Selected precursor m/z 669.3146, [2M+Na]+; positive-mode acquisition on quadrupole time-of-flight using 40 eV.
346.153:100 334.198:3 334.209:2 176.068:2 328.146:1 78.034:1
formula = C19H21N3O2
precursor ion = C38H42N6NaO4+
groups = amide; lactam; benzene ring; pyridine
smiles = c1ccccc1-c1ccc(NC(=O)CN2CCCCCC2=O)nc1
name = 2-(2-oxoazepan-1-yl)-N-(5-phenylpyridin-2-yl)acetamide
